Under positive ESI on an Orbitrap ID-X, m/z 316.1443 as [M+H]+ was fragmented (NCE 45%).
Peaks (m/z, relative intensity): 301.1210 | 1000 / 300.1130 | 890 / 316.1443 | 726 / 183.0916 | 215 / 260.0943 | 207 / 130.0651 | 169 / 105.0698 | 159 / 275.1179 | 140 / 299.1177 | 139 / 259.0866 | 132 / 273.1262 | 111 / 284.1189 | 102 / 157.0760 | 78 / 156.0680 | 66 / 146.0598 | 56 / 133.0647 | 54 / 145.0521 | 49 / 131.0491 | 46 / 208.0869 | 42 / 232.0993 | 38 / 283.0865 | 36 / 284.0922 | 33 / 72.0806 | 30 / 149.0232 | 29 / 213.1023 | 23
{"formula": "C20H17N3O", "groups": "methoxy; benzene ring; pyrazole; pyrimidine", "smiles": "COc1ccccc1-c1ccnc2c(-c3ccccc3)c(C)nn12", "name": "7-(2-methoxyphenyl)-2-methyl-3-phenylpyrazolo[1,5-a]pyrimidine"}
